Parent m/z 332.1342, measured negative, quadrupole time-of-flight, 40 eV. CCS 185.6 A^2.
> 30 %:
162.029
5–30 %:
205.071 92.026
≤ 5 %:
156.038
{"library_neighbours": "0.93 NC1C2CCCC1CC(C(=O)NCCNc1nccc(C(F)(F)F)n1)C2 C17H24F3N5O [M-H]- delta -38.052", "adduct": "[M-H]-", "formula": "C13H18F3N5O2", "fragments": "205.071 C7H8F3N4-, 162.029 C5H3F3N3-, 92.026 C4H2N3-", "groups": "amide, methoxy, secondary amine, pyrrolidine, pyrimidine, trifluoromethyl", "smiles": "COC1CNC(C(=O)NCCNc2nccc(C(F)(F)F)n2)C1"}
